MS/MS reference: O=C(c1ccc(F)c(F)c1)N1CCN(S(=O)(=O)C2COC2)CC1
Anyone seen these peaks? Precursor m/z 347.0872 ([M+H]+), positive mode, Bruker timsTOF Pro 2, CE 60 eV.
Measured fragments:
111.024; 2
113.020; 100 C6H3F2+
141.015; 57 C7H3F2O+
141.026; 27
Collision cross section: 174.4
